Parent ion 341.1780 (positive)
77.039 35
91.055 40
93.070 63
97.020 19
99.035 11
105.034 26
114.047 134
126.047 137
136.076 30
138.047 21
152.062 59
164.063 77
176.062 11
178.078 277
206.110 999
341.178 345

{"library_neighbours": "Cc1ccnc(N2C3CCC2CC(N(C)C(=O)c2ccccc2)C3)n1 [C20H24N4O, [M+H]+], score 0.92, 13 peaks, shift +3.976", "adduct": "[M+H]+", "formula": "C19H21FN4O", "fragments": "206.110 C11H13FN3+, 178.078 C9H9FN3+, 126.047 C5H5FN3+", "diagnostic_ions": "105.034 = benzoyl", "smiles": "C12CCC(CC(N(C)C(=O)c3ccccc3)C1)N2c1ncc(F)cn1", "instrument": "Bruker timsTOF Pro 2", "collision_energy": "20/40/60 eV combined", "ccs": "171.4"}
